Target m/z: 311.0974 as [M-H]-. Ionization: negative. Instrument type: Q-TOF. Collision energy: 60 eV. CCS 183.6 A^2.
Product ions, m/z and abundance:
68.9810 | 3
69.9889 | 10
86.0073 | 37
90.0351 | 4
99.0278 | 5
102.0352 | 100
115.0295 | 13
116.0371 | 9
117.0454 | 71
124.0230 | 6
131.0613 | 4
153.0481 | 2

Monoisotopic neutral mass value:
312.1045
Key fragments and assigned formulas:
117.0454 C7H5N2-, 116.0371 C7H4N2-, 115.0295 C7H3N2-, 102.0352 C7H4N-, 86.0073 C3H4NS-
Identify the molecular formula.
C16H16N4OS
RDBE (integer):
11
What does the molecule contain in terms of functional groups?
amide; aniline nitrogen; nitrile; benzene ring; thiazole
Deduced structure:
N#Cc1ccc(NCC(=O)NCc2csc(C3CC3)n2)cc1
